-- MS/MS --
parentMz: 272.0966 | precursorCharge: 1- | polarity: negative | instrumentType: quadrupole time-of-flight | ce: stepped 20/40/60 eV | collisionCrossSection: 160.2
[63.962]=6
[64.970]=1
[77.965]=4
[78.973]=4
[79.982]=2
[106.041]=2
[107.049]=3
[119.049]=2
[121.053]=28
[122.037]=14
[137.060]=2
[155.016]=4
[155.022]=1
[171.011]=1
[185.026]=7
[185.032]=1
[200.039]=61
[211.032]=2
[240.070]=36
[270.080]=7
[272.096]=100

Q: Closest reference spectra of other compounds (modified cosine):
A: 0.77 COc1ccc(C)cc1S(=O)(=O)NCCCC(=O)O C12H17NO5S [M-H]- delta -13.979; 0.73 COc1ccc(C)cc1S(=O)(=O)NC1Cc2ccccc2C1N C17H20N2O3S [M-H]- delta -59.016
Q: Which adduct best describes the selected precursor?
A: [M-H]-
Q: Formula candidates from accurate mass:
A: C11H17FN3O2P (-1.3 ppm), C12H19NO4S (+1.5 ppm), C9H20FNO5S (-2.7 ppm), C9H17F2NO6 (+5.4 ppm), C8H18F2N3O3P (-5.5 ppm); 23 CHNOPSFCl formulas within 10 ppm
Q: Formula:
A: C12H19NO4S
Q: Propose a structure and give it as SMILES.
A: CCC(CO)NS(=O)(=O)c1cc(C)ccc1OC
